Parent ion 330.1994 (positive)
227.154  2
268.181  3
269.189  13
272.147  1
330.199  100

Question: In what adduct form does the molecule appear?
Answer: [M+H]+
Question: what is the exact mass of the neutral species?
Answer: 329.1926
Question: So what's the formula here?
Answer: C19H27N3S
Question: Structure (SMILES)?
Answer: CCSC1=NC2(CCNCC2)N=C1c1ccc(C(C)(C)C)cc1
Question: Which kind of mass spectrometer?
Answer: Orbitrap ID-X
Question: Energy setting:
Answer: NCE 20%
